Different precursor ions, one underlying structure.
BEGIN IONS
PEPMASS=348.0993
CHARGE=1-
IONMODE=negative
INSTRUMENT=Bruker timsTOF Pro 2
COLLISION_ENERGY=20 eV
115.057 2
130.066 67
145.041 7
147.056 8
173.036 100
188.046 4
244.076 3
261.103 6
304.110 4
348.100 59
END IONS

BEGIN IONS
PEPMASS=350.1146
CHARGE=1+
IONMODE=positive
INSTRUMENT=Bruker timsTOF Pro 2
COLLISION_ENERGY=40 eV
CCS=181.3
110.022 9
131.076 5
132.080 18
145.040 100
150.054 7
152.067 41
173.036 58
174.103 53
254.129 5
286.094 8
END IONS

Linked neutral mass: 349.1066 from 348.0993 as [M-H]-, 349.1073 from 350.1146 as [M+H]+
{"formula": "C19H15N3O4", "fragments": "from the [M+H]+ precursor, 173.036 C9H5N2O2+; 145.040 C8H5N2O+; 132.080 C9H10N+", "smiles": "O=C(NC1(C(=O)O)Cc2ccccc2C1)c1n[nH]c(=O)c2ccccc12", "name": "2-(4-oxo-3,4-dihydrophthalazine-1-amido)-2,3-dihydro-1H-indene-2-carboxylic acid"}
